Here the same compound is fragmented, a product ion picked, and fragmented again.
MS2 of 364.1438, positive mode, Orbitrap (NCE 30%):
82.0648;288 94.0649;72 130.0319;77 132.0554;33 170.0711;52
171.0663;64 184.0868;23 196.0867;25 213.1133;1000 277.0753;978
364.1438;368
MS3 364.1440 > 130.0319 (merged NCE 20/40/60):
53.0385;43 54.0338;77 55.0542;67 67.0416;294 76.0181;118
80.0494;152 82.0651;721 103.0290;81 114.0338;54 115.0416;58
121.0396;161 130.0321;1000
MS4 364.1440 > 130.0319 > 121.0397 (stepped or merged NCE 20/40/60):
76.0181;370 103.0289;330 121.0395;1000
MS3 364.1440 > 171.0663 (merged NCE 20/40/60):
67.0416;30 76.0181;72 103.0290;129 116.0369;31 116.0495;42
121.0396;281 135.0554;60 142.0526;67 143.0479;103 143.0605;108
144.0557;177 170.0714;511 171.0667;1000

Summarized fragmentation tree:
C16H22N5O3S+ -(C11H14N4O2)-> C5H8NOS+
{"adduct": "[M+H]+", "formula": "C16H21N5O3S", "smiles": "N#Cc1ccc(N2CC3CCN(S(=O)(=O)N4CCOCC4)C3C2)nc1"}
